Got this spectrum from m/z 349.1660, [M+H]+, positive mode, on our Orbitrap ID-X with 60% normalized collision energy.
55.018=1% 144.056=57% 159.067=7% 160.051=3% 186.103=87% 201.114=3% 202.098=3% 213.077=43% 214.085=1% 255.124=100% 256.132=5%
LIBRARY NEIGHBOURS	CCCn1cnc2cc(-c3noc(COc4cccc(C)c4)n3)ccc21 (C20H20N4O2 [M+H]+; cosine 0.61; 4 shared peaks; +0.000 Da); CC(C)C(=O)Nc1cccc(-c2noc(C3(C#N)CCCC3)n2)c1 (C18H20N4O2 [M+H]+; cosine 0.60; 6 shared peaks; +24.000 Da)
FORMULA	C20H20N4O2
PRECURSOR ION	C20H21N4O2+
FRAGMENTS	255.124 C14H15N4O+; 213.077 C11H9N4O+; 159.067 C8H7N4+
GROUPS	benzene ring; imidazole
SMILES	CCCn1cnc2ccc(-c3noc(C(C)Oc4ccccc4)n3)cc21
NAME	6-[5-(1-PHENOXYETHYL)-1,2,4-OXADIAZOL-3-YL]-1-PROPYL-1H-1,3-BENZODIAZOLE
